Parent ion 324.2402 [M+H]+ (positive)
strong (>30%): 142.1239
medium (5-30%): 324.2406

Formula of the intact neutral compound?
C16H29N5O2
Major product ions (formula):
142.1239 C8H16NO+
To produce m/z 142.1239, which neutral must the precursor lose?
C8H14N4O
Elucidated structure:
Cc1n[nH]c(C)c1NC(=O)CN(C)CC1CCN(CCO)CC1
MS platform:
Bruker timsTOF Pro 2
CE:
20 eV
Collision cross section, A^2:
178.0
